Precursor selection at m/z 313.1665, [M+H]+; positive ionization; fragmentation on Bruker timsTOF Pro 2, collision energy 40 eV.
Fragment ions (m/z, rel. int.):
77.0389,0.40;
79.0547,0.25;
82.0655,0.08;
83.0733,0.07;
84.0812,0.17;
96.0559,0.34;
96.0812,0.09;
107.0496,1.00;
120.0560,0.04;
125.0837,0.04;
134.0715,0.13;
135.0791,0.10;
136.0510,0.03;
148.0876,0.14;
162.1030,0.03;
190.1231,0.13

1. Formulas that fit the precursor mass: C17H20N4O2 (+1.9 ppm), C12H21ClN8 (+4.7 ppm), C12H20F4N4O (+6.1 ppm), C11H25ClN4O4 (+8.9 ppm), C10H25N4O5P (+9.5 ppm); 32 CHNOPSFCl formulas within 10 ppm
2. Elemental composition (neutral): C17H20N4O2
3. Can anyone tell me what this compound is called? 2-phenoxy-1-{4-[(pyridazin-3-yl)amino]piperidin-1-yl}ethan-1-one
4. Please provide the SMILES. O(CC(=O)N1CCC(Nc2cccnn2)CC1)c1ccccc1
